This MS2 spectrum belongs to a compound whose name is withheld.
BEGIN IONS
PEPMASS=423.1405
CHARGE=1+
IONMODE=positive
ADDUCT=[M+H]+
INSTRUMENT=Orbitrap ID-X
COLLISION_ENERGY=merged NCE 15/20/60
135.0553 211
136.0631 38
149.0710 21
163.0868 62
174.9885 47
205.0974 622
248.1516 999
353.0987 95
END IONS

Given [M+H]+, one obtains M = 423.1405 - 1.0073 = 422.1332 Da.
formula_candidates=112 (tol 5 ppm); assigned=C20H26N2O4S2; error=-0.4 ppm; rdbe=9
Taking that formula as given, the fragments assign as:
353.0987 C16H21N2O3S2+, loss of C4H6O
205.0974 C11H13N2O2+, loss of C9H14O2S2
174.9885 C6H7O2S2+, loss of C14H20N2O2
163.0868 C9H11N2O+, loss of C11H16O3S2
Which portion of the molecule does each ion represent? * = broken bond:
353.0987 *COc1ccc(NS(=O)(=O)c2ccc(CC)s2)cc1N(*)CCC
205.0974 *Nc1ccc2c(c1)N(*)C(=O)C(C)(C)CO2
174.9885 *S(=O)(=O)c1ccc(CC)s1
So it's CCCN1C(=O)C(C)(C)COc2ccc(NS(=O)(=O)c3ccc(CC)s3)cc21, which fits C20H26N2O4S2.
